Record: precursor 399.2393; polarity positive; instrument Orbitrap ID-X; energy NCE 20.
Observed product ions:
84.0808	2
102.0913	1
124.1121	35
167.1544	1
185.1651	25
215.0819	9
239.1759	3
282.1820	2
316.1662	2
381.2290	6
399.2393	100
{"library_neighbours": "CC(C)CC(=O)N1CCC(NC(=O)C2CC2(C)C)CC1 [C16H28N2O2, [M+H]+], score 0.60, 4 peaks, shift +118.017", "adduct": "[M+H]+", "candidate_formulas": "C22H30N4O3 (+0.6 ppm), C20H32F2N4S (+1.1 ppm), C12H28F2N10O3 (+1.6 ppm), C21H35ClN2O3 (-4.0 ppm), C18H38O7S (-4.5 ppm); 30 CHNOPSFCl formulas within 5 ppm", "formula": "C22H30N4O3", "neutral_losses": "H2O (water) to 381.2290", "smiles": "c1c(C(=O)NCCC(=O)N2CCC(N3CCC(C)(O)C3)CC2)[nH]c2ccccc12"}
